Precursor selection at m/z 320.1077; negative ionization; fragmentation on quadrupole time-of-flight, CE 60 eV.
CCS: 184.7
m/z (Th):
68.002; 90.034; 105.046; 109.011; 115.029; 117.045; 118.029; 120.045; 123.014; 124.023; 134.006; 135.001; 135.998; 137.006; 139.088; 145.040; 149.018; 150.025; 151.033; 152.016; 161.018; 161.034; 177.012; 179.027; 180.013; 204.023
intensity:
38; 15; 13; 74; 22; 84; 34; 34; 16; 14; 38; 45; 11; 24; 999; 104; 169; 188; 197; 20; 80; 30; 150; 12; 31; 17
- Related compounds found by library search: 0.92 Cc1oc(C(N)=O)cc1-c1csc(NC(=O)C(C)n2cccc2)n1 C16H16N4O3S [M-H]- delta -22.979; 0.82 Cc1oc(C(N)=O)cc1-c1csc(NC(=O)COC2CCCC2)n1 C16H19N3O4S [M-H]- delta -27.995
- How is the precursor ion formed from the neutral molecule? [M-H]-
- Molecular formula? C15H19N3O3S
- Composition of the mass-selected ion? C15H18N3O3S-
- What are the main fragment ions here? 177.012 C8H5N2OS-; 161.018 C8H5N2S-; 151.033 C7H7N2S-; 149.018 C7H5N2S-; 134.006 C7H4NS-
- Structure, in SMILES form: CCC(C)CC(=O)Nc1nc(-c2cc(C(N)=O)oc2C)cs1
